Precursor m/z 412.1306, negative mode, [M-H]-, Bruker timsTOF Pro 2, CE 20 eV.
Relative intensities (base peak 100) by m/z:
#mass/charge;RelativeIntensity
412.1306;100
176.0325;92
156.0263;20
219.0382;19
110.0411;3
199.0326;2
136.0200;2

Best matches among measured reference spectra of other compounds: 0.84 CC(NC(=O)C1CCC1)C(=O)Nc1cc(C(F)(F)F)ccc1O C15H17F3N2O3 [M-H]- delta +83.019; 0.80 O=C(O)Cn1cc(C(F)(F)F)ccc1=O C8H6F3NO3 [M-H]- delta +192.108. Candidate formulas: C19H22F3N3O2S (-1.5 ppm), C27H18F3N (-3.0 ppm), C10H23ClF3N7O5 (-5.5 ppm), C16H26ClF2N3O3S (+6.6 ppm), C13H25Cl2N7O4 (+8.2 ppm); 168 CHNOPSFCl formulas within 10 ppm. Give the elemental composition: C19H22F3N3O2S. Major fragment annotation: 219.0382 C8H6F3N2O2-; 176.0325 C7H5F3NO-; 156.0263 C7H4F2NO-. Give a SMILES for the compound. O=C(Cn1cccc(C(F)(F)F)c1=O)NCCc1nc(C2CCCCC2)cs1.
